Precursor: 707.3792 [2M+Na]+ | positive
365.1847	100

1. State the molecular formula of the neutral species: C20H26N2O3
2. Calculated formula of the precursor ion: C40H52N4NaO6+
3. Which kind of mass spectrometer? Bruker timsTOF Pro 2
4. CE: 60 eV
5. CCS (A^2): 258.0
